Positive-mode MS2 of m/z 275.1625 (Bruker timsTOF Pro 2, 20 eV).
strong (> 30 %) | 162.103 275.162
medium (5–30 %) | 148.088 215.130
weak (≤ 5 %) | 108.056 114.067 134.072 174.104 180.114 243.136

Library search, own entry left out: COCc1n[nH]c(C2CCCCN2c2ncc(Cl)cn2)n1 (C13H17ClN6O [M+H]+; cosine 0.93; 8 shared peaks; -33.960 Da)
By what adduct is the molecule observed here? [M+H]+
Which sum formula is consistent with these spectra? C13H18N6O
Resolved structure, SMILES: n1[nH]c(C2CCCCN2c2ncccn2)nc1COC
